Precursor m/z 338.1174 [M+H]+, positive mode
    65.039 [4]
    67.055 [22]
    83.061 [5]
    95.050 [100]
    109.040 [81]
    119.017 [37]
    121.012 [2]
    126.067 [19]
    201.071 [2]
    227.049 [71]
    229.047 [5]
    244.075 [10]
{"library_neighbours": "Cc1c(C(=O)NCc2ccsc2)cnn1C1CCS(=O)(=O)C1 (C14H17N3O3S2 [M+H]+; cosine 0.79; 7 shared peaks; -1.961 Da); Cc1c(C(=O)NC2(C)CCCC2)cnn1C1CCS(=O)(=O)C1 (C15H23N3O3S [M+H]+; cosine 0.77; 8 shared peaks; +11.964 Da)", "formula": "C15H19N3O4S", "smiles": "Cc1c(C(=O)NCCc2ccco2)cnn1C1CCS(=O)(=O)C1", "instrument": "Bruker timsTOF Pro 2", "collision_energy": "40 eV", "ccs": "178.0"}
